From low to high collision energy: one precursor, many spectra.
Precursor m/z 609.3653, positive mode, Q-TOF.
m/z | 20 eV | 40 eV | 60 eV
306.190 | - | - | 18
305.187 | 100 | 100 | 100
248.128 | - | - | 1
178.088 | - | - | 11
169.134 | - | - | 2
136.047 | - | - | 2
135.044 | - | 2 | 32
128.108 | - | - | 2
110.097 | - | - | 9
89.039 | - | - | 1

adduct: [2M+H]+
fragments: 305.187 C17H25N2O3+, 178.088 C10H12NO2+, 135.044 C8H7O2+
formula: C17H24N2O3
smiles: CCN1CCC2OCCN(C(=O)c3cccc(CO)c3)C2C1
